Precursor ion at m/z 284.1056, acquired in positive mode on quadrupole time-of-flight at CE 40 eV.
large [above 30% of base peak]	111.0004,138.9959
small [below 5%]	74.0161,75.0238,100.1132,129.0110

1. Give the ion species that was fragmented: [M+H]+
2. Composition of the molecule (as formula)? C14H18ClNO3
3. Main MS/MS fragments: 138.9959 C7H4ClO+, 111.0004 C6H4Cl+
4. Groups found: carboxylic acid; amide; benzene ring; aryl chloride
5. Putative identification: 2-[1-(3-chlorophenyl)-N-(2,2-dimethylpropyl)formamido]acetic acid
6. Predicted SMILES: C(C)(C)(C)CN(CC(=O)O)C(=O)c1cccc(Cl)c1
